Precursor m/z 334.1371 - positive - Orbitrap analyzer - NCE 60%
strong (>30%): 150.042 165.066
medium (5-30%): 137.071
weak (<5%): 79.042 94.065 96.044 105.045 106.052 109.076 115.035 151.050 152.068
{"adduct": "[M+H]+", "formula": "C14H18F3N3O3", "groups": "alcohol; methoxy; urea; pyridine; piperidine; trifluoromethyl", "smiles": "COc1ncc(C)cc1NC(=O)N1CCC(O)(C(F)(F)F)CC1"}
